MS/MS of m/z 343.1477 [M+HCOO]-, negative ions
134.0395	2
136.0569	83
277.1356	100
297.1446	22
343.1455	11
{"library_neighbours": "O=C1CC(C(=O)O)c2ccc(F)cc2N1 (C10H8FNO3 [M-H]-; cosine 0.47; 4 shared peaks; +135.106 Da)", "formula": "C15H20F2N2O2", "precursor_ion": "C16H21F2N2O4-", "smiles": "O=C(NCc1ccc(C(F)F)cc1)NCC1CCC(O)C1", "instrument": "Bruker timsTOF Pro 2", "collision_energy": "stepped 20/40/60 eV", "ccs": "181.7"}
